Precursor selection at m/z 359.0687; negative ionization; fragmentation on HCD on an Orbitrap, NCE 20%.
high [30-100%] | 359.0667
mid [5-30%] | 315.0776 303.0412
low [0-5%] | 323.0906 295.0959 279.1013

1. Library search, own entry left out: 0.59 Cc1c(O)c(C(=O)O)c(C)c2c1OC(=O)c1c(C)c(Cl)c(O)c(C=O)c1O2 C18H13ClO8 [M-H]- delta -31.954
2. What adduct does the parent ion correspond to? [M-H]-
3. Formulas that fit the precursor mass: C15H15F3N2O3S (+1.2 ppm), C19H17ClO5 (-1.3 ppm), C12H16F4N2O4S (-2.0 ppm), C11H19F6O2PS (+3.4 ppm), C13H22Cl2O7 (+4.8 ppm); 73 CHNOPSFCl formulas within 5 ppm
4. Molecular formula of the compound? C19H17ClO5
5. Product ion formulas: 315.0776 C18H16ClO3-, 303.0412 C16H12ClO4-
6. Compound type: Phenylpropanoids and polyketides / Depsides and depsidones
7. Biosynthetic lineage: Polyketides > Aromatic polyketides > Depsidones
8. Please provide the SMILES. CC=C(C)c1cc(O)c(C)c2c1Oc1cc(O)c(Cl)c(C)c1C(=O)O2
9. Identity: 2-Chlorounguinol
10. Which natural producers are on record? Aspergillus unguis
